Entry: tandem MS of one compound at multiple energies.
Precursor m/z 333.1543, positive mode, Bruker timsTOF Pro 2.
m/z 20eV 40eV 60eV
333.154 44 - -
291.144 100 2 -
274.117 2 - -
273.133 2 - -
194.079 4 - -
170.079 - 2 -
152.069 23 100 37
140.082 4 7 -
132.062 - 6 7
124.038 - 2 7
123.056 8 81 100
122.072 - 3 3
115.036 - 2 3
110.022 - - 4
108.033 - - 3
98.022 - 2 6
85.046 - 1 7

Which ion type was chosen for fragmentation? [M+H]+
Which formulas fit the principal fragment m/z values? 291.144 C12H18F3N4O+; 152.069 C6H9F3N+
What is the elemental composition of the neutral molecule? C14H19F3N4O2
Identify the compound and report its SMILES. CCc1cc(C(=O)NC2CCC(C(F)(F)F)N(C(C)=O)C2)[nH]n1
